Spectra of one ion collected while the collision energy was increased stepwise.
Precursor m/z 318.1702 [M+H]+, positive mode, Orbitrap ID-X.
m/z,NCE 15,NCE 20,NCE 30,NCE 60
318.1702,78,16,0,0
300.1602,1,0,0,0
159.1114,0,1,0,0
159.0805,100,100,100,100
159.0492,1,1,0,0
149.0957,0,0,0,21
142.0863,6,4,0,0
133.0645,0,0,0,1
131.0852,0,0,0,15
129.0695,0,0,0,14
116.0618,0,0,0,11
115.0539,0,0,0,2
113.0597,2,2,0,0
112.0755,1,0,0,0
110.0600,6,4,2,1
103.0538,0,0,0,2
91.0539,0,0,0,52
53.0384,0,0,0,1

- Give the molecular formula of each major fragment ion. 159.0805 C11H11O+; 131.0852 C10H11+; 129.0695 C10H9+; 116.0618 C9H8+; 91.0539 C7H7+
- What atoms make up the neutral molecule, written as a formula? C18H23NO4
- Structure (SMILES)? O(C)CC1(C(=O)O)CCN(C(=O)c2ccc3c(c2)CCCC3)C1
